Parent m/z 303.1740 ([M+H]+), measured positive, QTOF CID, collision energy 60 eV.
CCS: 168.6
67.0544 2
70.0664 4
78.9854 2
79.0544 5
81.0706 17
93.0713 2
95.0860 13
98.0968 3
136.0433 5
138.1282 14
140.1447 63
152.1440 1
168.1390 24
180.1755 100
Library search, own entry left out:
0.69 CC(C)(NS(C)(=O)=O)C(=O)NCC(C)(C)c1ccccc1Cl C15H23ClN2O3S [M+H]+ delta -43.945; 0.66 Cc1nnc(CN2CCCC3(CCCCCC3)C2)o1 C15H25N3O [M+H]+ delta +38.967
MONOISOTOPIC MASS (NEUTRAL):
302.1664
Candidate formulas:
C14H26N2O3S (+1.0 ppm), C9H21F3N6O2 (-3.6 ppm), C15H19FN6 (+4.0 ppm), C10H25F2N4O2P (-5.3 ppm), C12H23FN6S (-7.2 ppm); 20 CHNOPSFCl formulas within 10 ppm
Which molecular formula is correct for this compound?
C14H26N2O3S
Which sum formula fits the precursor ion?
C14H27N2O3S+
Key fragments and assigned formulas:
180.1755 C12H22N+, 168.1390 C10H18NO+, 140.1447 C9H18N+, 138.1282 C9H16N+, 81.0706 C6H9+
Best-matching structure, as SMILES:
CC(C)(NS(C)(=O)=O)C(=O)N1CCC2(CCCC2)CC1
